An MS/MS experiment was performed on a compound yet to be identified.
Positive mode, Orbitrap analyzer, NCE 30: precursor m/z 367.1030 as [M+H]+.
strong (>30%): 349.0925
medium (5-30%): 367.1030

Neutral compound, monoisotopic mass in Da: 366.0964
What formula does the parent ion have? C18H15N4O5+
m/z 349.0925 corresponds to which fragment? C18H13N4O4+
Predicted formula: C18H14N4O5
Rings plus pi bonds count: 14
Functional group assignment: carboxylic acid, phenol, aniline nitrogen, benzene ring, pyrimidine
Output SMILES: O=C(O)c1ccc(Nc2nccc(Nc3ccc(O)c(C(=O)O)c3)n2)cc1
